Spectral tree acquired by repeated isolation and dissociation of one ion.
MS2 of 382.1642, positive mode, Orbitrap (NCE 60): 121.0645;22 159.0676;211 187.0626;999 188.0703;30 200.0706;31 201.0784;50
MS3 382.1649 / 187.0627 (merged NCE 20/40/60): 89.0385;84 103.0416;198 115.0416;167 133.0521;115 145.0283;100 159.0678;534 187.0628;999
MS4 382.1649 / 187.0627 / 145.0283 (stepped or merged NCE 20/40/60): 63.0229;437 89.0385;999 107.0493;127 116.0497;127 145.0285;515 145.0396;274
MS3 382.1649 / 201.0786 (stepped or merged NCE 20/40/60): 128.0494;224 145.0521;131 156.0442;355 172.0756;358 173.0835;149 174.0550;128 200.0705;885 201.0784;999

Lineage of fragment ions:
C22H24NO5+, minus C11H15O3 gives C11H9NO2+, minus C2H4N gives C9H5O2+
C22H24NO5+, minus C10H13O3 gives C12H11NO2+
Q: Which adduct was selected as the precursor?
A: [M+H]+
Q: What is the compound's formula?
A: C22H23NO5
Q: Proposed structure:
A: CCOCCn1ccc2c(OCC(=O)c3ccc(OC)cc3)cccc2c1=O
